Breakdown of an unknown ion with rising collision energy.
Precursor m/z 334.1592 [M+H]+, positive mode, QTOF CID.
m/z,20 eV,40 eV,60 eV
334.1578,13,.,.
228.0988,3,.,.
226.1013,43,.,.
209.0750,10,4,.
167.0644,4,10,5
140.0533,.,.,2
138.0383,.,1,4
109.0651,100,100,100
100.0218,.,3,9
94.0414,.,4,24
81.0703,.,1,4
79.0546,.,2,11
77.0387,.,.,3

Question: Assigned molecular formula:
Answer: C17H23N3O2S
Question: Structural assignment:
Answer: C1CC(NC(C)=O)(c2nc(C)cs2)CN1Cc1ccc(CC)o1
